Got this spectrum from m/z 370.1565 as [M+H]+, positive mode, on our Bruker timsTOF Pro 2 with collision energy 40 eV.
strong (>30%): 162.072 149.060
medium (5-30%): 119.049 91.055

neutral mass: 369.1489
formula: C20H20FN3O3
smiles: CC(NC(=O)NCCc1c[nH]c2ccc(F)cc12)c1ccc2c(c1)OCO2
